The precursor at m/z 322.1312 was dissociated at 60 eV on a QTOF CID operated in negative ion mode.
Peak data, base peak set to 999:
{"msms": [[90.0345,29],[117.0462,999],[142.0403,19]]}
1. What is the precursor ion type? [M-H]-
2. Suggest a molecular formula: C17H17N5O2
3. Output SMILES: O=C(NC1(c2ncccn2)CCOCC1)c1n[nH]c2ccccc12
